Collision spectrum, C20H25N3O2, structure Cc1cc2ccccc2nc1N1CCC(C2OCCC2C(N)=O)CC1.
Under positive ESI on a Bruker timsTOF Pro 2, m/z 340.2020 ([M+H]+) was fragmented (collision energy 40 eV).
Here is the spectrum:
69.0333 ... 3 [C4H5O+]
93.0699 ... 3 [C7H9+]
119.0859 ... 3 [C9H11+]
142.0657 ... 11 [C10H8N+]
147.0803 ... 3 [C10H11O+]
159.0912 ... 17 [C10H11N2+]
170.1178 ... 5 [C9H16NO2+]
171.0920 ... 100 [C11H11N2+]
185.1076 ... 8 [C12H13N2+]
235.1230 ... 4 [C16H15N2+]
236.1298 ... 3 [C16H16N2+]
237.1371 ... 6 [C16H17N2+]
321.1572 ... 3
323.1765 ... 9 [C20H23N2O2+]
338.1855 ... 6
340.2032 ... 53 [C20H26N3O2+]
